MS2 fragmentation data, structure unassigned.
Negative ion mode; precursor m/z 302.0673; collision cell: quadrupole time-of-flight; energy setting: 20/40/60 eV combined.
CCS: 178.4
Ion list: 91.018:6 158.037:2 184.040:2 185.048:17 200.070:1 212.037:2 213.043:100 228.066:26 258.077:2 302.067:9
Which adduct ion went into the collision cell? [M-H]-. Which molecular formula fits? C15H13NO6. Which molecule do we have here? 5-{[(1,3-dioxaindan-4-yl)formamido]methyl}-2-methylfuran-3-carboxylic acid. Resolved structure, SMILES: Cc1oc(CNC(=O)c2cccc3c2OCO3)cc1C(=O)O.
